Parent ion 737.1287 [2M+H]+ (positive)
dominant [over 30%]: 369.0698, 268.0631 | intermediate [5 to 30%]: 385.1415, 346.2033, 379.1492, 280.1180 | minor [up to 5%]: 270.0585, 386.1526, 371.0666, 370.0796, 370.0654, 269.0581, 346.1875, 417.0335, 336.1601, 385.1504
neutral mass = 368.0613
formula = C14H16N4O4S2
precursor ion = C28H33N8O8S4+
smiles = O=C(Nc1nncs1)c1ccc(S(=O)(=O)NCC2CCCO2)cc1
instrument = Bruker timsTOF Pro 2
collision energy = stepped 20/40/60 eV
ccs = 258.5
